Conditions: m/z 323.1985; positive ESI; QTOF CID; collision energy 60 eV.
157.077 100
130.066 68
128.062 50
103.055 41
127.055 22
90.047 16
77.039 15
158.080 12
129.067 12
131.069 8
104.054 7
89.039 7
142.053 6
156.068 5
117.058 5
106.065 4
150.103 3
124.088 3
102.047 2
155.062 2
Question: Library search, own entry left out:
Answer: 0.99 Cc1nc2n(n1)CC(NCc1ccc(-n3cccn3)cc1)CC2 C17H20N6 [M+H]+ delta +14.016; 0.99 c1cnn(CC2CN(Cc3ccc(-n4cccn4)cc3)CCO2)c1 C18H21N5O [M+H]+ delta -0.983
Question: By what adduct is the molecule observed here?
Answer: [M+H]+
Question: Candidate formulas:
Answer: C16H31ClO4 (+0.4 ppm), C20H25F3 (+1.2 ppm), C18H22N6 (+2.0 ppm); 25 CHNOPSFCl formulas within 10 ppm
Question: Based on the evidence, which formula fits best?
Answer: C18H22N6
Question: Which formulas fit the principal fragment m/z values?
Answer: 157.077 C10H9N2+; 130.066 C9H8N+; 128.062 C10H8+; 127.055 C10H7+; 103.055 C8H7+
Question: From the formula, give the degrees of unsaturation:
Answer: 11
Question: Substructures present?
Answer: secondary amine; benzene ring; pyrazole
Question: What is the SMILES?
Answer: CCc1nc2n(n1)CC(NCc1ccc(-n3cccn3)cc1)CC2
